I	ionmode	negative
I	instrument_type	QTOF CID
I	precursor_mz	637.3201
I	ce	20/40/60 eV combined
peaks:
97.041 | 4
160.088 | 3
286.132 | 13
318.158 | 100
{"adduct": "[2M-H]-", "formula": "C15H21N5O3", "fragments": "318.158 C15H20N5O3-, 286.132 C14H16N5O2-, 160.088 C9H10N3-, 97.041 C4H5N2O-", "groups": "amide, methoxy, imidazole, pyrazole", "smiles": "c12c(cnn1CCOC)CCCC2NC(=O)c1cn(C)c(=O)[nH]1"}
